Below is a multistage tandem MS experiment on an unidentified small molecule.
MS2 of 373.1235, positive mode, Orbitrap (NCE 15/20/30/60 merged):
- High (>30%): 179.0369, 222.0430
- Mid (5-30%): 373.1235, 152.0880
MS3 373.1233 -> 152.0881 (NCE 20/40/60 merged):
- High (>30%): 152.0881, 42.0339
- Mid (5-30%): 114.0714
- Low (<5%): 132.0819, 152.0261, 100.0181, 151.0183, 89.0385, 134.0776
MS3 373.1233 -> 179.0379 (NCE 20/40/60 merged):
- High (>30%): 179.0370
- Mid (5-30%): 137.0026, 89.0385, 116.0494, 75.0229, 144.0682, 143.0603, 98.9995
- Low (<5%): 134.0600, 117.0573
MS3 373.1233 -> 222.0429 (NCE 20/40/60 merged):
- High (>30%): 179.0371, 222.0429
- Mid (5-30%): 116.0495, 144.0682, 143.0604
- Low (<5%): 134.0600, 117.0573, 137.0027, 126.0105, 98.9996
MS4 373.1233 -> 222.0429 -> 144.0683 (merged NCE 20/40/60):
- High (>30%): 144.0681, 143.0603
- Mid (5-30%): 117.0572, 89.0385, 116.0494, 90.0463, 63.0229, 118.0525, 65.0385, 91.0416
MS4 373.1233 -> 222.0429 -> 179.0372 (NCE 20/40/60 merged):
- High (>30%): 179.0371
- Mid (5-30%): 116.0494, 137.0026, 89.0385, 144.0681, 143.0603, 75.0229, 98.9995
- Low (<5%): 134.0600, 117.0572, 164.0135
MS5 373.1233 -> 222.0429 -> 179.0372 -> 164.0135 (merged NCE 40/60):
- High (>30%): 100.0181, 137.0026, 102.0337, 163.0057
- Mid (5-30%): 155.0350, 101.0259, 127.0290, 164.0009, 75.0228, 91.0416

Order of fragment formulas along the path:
C16H20ClF2N4O2+ -(C10H8ClN3O)-> C6H12F2NO+
C16H20ClF2N4O2+ -(C6H11F2NO)-> C10H9ClN3O+ -(CHClNO)-> C9H8N2+
C16H20ClF2N4O2+ -(C6H11F2NO)-> C10H9ClN3O+ -(CHNO)-> C9H8ClN2+ -(CH3)-> C8H5ClN2+
1. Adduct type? [M+H]+
2. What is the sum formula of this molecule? C16H19ClF2N4O2
3. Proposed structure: Cn1c(CNC(=O)N2CCC(F)(F)C(CO)C2)nc2cccc(Cl)c21
4. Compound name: N-[(7-chloro-1-methyl-1H-1,3-benzodiazol-2-yl)methyl]-4,4-difluoro-3-(hydroxymethyl)piperidine-1-carboxamide
